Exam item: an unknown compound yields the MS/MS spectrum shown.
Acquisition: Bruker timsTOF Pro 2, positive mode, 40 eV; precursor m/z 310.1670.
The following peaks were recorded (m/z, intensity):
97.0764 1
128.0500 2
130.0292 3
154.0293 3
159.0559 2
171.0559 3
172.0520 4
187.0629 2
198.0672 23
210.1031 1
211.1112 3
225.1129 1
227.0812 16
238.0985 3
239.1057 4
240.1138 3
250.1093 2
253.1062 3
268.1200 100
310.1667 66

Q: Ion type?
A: [M+H]+
Q: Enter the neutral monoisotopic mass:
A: 309.1590
Q: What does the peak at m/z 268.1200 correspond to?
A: C14H14N5O+
Q: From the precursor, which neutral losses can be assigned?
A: C3H6 (propene) to 268.1200
Q: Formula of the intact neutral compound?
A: C17H19N5O
Q: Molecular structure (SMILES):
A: CCCn1nc(-c2nnc3n2CCCC3)c2ccccc2c1=O
